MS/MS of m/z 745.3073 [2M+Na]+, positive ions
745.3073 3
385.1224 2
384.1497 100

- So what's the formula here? C19H21F2N3O2
- Best-matching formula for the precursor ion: C38H42F4N6NaO4+
- Which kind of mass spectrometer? Bruker timsTOF Pro 2
- Energy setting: stepped 20/40 eV
- CCS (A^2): 261.4
